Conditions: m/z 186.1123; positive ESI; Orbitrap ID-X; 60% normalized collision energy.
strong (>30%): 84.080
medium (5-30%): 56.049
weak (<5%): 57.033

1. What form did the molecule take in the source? [M+H]+
2. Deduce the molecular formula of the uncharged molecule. C9H15NO3
3. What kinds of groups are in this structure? carboxylic acid; amide; piperidine
4. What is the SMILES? CCC(=O)N1CCCCC1C(=O)O
